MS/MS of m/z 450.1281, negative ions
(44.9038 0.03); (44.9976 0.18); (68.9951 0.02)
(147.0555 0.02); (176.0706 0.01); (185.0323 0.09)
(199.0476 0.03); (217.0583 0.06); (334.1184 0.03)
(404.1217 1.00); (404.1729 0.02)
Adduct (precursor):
[M+HCOO]-
Candidate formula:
C20H18F3N3O3
What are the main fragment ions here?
404.1217 C20H17F3N3O3-
NEUTRAL_LOSSES:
CH2O2 (formic acid from the adduct) to 404.1217
What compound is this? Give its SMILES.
O=C(Cn1c(C(F)(F)F)nc2ccccc21)NCc1ccc2c(c1)OCCCO2
Identity:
N-[(3,4-DIHYDRO-2H-1,5-BENZODIOXEPIN-7-YL)METHYL]-2-[2-(TRIFLUOROMETHYL)-1H-1,3-BENZODIAZOL-1-YL]ACETAMIDE
Which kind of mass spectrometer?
Orbitrap ID-X
Collision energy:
NCE 20
